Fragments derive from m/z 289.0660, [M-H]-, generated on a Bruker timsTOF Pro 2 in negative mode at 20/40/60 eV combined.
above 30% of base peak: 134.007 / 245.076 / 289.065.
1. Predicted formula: C14H14N2O3S
2. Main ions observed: 245.076 C13H13N2OS-; 134.007 C7H4NS-
3. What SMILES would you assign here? O=C(O)C1CCCN(C(=O)c2cnc3ccsc3c2)C1
4. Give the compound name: (3S)-1-{thieno[3,2-b]pyridine-6-carbonyl}piperidine-3-carboxylic acid
